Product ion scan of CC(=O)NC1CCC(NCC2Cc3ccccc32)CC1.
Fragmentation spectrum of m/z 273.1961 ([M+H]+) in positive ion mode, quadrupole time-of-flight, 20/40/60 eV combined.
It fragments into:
msms:
  273.196: 49  # C17H25N2O+
  157.134: 4  # C8H17N2O+
  140.107: 10  # C8H14NO+
  117.070: 100  # C9H9+
  115.054: 57  # C9H7+
  98.096: 5  # C6H12N+
  91.054: 33  # C7H7+
  81.070: 6  # C6H9+
Ion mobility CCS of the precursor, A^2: 164.9
